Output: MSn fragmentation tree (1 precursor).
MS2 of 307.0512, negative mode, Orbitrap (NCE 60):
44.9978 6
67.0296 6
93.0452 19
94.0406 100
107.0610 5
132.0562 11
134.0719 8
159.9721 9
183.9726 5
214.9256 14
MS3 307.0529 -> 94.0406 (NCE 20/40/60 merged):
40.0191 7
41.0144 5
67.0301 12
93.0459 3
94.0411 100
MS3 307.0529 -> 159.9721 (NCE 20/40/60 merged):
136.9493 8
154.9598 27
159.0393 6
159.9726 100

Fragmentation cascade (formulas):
C14H13Cl2N4- -(C10H9Cl2N)-> C4H4N3-
C14H13Cl2N4- -(C8H9N3)-> C6H4Cl2N-
Question: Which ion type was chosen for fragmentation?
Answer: [M-H]-
Question: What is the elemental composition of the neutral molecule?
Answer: C14H14Cl2N4
Question: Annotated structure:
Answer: c1cnc(NC2CCN(c3ccc(Cl)c(Cl)c3)C2)cn1
